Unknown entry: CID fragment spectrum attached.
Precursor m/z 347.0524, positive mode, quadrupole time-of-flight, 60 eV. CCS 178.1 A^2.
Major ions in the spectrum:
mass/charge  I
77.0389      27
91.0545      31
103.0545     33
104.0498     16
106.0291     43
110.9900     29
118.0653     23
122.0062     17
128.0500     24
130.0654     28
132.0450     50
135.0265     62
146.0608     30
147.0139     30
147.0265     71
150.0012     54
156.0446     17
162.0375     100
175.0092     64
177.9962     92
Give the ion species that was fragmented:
[M+H]+
Annotated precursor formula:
C16H15N2O3S2+
Which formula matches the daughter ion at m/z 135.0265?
C8H7S+
What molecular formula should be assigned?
C16H14N2O3S2
Substructure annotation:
amide; benzene ring; furan; thiazole
Identify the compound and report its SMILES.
n1c(C(=O)Nc2cccc(CS(C)=O)c2)csc1-c1ccoc1
